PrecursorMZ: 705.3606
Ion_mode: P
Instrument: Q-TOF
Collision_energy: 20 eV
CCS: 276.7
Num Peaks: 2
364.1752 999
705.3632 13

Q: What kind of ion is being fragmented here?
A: [2M+Na]+
Q: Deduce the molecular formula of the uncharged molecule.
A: C18H23N5O2
